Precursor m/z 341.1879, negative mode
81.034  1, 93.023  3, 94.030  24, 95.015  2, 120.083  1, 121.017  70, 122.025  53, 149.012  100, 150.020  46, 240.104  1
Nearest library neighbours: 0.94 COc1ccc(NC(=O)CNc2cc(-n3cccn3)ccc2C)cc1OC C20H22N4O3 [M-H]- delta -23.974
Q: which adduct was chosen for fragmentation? [M-H]-
Possible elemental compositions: C11H28FN6O3P (+2.1 ppm), C20H26N2O3 (+2.4 ppm), C17H30ClF3O (+4.2 ppm), C15H32F2N2S2 (-6.8 ppm); 39 CHNOPSFCl formulas within 10 ppm
From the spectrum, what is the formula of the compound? C20H26N2O3
Can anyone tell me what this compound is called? N-(3,4-diethoxyphenyl)-2-[(2,5-dimethylphenyl)amino]acetamide
Annotation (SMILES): c1cc(C)c(NCC(=O)Nc2ccc(OCC)c(OCC)c2)cc1C
Instrument: Bruker timsTOF Pro 2
CE: 60 eV
Collision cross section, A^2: 197.4
